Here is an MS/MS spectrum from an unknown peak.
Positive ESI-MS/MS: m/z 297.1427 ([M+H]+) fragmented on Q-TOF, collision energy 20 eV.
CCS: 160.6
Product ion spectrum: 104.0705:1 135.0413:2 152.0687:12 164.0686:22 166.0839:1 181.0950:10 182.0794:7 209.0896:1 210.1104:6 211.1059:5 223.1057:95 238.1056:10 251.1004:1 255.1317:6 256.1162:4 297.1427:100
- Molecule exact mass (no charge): 296.1348
- PRECURSOR_FORMULA: C12H20F3N2O3+
- Main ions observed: 238.1056 C10H15F3NO2+, 223.1057 C9H14F3N2O+, 181.0950 C7H12F3N2+, 164.0686 C7H9F3N+, 152.0687 C6H9F3N+
- Propose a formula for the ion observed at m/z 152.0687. C6H9F3N+
- The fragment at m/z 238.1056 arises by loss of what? C2H5NO
- Which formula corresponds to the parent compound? C12H19F3N2O3
- rdbe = 3
- Please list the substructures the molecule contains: amide; piperidine; trifluoromethyl
- What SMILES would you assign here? CCOCC(=O)N1CC(NC(C)=O)CCC1C(F)(F)F
